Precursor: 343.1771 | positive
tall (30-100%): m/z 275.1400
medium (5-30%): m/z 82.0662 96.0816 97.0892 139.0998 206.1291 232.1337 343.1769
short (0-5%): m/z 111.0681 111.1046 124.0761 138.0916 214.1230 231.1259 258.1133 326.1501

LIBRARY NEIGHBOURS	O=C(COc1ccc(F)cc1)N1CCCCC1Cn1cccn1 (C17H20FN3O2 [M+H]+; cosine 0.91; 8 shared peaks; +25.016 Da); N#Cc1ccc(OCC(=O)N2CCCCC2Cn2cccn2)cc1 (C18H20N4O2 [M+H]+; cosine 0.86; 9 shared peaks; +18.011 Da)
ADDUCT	[M+H]+
CANDIDATE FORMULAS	C13H25F3N4OS (-0.9 ppm), C18H22N4O3 (+1.8 ppm), C15H26ClF3N2O (+3.6 ppm), C15H32ClO4P (-8.3 ppm); 48 CHNOPSFCl formulas within 10 ppm
FORMULA	C18H22N4O3
FRAGMENTS	275.1400 C15H19N2O3+; 206.1291 C11H16N3O+; 97.0892 C6H11N+; 96.0816 C6H10N+; 82.0662 C5H8N+
SMILES	NC(=O)c1ccc(OCC(=O)N2CCCCC2Cn2cccn2)cc1
INSTRUMENT	Bruker timsTOF Pro 2
COLLISION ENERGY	stepped 20/40/60 eV
CCS	173.2
